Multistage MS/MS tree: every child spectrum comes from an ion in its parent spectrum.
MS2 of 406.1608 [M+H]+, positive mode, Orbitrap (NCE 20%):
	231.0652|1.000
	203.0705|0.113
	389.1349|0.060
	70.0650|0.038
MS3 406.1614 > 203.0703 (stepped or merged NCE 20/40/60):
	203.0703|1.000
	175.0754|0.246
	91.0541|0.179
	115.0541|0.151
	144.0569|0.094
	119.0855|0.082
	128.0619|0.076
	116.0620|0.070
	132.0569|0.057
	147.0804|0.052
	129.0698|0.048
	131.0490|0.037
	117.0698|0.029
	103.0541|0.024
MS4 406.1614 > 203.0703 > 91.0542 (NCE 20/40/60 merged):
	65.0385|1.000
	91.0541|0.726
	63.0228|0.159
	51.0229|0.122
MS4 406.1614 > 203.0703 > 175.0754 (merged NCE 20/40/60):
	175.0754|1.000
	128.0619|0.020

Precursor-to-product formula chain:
C19H24N3O7+ -(C7H13N3O4)-> C12H11O3+ -(CO)-> C11H11O2+
Which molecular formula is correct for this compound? C19H23N3O7
Molecule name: EiM07-28518
Structure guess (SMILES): Cc1cc(O)c2c(C)c(CC(=O)NC(CCCNC(N)=O)C(=O)O)c(=O)oc2c1
